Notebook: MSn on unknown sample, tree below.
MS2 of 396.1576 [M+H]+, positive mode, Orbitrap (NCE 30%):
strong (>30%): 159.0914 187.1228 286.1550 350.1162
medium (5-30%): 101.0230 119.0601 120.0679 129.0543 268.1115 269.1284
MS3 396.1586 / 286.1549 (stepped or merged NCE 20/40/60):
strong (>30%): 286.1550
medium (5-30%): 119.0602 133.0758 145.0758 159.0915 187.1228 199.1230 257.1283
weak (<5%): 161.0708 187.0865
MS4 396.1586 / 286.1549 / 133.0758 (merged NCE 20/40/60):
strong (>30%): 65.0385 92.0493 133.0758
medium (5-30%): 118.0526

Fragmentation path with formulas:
C18H26N3O5S+, minus C2H6O3S gives C16H20N3O2+, minus C8H11NO2 gives C8H9N2+
Which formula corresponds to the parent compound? C18H25N3O5S
Structure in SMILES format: CCOC(=O)CCC(=O)N1CCC(N2c3ccccc3N(C)S2(=O)=O)CC1
